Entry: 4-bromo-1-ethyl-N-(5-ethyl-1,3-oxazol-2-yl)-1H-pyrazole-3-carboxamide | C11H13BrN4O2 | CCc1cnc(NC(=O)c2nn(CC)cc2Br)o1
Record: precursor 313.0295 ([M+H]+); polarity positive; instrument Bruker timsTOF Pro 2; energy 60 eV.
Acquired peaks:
116.9341	11
117.9297	6
172.9354	100	C4H2BrN2O+
200.9668	10	C6H6BrN2O+
Collision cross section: 162.1
